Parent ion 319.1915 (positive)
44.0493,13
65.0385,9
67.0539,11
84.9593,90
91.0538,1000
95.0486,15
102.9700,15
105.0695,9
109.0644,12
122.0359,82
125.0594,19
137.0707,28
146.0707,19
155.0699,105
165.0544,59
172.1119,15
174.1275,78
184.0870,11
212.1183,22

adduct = [M+H]+
candidate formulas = C20H22N4 (-0.7 ppm), C19H26O4 (+3.5 ppm), C17H23FN4O (-4.3 ppm); 10 CHNOPSFCl formulas within 5 ppm
formula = C20H22N4
precursor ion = C20H23N4+
smiles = c1ccc(CN2CCC(Nc3ncnc4ccccc34)CC2)cc1
instrument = Orbitrap ID-X
collision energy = NCE 60
